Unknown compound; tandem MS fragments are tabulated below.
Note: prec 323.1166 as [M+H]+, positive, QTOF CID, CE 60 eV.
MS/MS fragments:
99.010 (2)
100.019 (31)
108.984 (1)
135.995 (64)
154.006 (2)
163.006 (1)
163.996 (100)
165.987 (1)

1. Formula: C16H19ClN2O3
2. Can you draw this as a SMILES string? CC(C)OCC1CN(C(=O)c2cc(C#N)ccc2Cl)CCO1
